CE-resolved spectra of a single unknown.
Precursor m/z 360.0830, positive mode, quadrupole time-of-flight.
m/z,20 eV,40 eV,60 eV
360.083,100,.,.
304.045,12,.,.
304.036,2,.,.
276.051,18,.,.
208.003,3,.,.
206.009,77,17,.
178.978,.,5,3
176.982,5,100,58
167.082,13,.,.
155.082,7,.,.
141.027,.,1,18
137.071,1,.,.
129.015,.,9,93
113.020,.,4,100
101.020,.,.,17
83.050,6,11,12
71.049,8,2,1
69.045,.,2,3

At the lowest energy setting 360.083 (C14H16F2N3O4S+) is the base peak; at the highest, 113.020 (C6H3F2+) is.
adduct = [M+H]+
fragments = 276.051 C11H12F2NO3S+; 206.009 C7H6F2NO2S+; 176.982 C6H3F2O2S+; 167.082 C8H11N2O2+; 113.020 C6H3F2+; 83.050 C5H7O+
formula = C14H15F2N3O4S
smiles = Cc1noc(C2OCCC2CNS(=O)(=O)c2ccc(F)cc2F)n1
